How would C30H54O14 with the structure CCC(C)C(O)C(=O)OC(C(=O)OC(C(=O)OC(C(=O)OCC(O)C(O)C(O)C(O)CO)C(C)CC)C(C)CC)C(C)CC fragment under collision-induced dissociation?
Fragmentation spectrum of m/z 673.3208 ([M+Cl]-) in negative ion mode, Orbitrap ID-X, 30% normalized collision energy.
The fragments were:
131.0710:100 181.0711:5 245.1384:46 359.2059:11
